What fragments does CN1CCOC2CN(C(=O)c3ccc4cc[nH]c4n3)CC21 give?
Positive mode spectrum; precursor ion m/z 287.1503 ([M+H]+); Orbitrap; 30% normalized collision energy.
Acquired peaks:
58.065 (6, C3H8N+), 76.076 (6, C3H10NO+), 126.091 (8, C7H12NO+), 135.055 (28, C7H7N2O+), 145.040 (20, C8H5N2O+), 163.050 (100), 212.082 (4, C12H10N3O+), 287.150 (12, C15H19N4O2+)
